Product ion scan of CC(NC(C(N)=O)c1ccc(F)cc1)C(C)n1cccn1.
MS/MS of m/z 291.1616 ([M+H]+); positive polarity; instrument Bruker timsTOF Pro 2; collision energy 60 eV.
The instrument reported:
69.0448;45 "C3H5N2+" | 72.0813;44 "C4H10N+" | 77.0389;144 "C6H5+" | 83.0290;22 | 95.0293;61 "C6H4F+" | 97.0451;806 "C6H6F+" | 108.0371;29 "C7H5F+" | 109.0453;260 "C7H6F+" | 122.0410;29 "C7H5FN+" | 124.0562;1000 "C7H7FN+" | 146.0526;45 | 148.0555;51 "C9H7FN+"
Collision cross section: 163.8
